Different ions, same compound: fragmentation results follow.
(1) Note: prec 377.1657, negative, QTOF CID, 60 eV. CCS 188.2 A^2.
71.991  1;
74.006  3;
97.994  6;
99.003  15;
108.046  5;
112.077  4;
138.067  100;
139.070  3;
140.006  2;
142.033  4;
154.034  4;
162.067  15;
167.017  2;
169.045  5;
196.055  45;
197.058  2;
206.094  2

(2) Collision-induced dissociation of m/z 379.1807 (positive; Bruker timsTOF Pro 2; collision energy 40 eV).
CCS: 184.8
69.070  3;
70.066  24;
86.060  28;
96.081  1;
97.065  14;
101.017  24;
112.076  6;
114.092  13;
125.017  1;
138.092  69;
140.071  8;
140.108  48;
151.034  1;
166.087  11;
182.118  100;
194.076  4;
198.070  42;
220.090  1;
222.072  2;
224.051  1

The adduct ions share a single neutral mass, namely 378.1730 from 377.1657 as [M-H]-; 378.1734 from 379.1807 as [M+H]+.
{"formula": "C18H26N4O3S", "fragments": "from the [M+H]+ precursor, 198.070 C8H12N3OS+, 182.118 C10H16NO2+, 140.108 C8H14NO+, 138.092 C8H12NO+, 86.060 C4H8NO+", "smiles": "CC(CC(=O)N1CCCC1C(=O)Nc1nccs1)NC(=O)C1CCCC1"}
